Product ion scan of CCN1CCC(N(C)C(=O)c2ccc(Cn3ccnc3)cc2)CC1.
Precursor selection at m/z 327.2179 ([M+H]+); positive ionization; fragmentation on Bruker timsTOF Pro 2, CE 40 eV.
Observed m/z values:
{"mz": [84.0813,110.0968,112.1126,119.0864,129.0700,157.0769,160.1129,185.0714], "intensity": [22,100,64,4,4,3,11,22], "ann": ["C5H10N+","C7H12N+","C7H14N+","","","C10H9N2+","C11H14N+","C11H9N2O+"]}
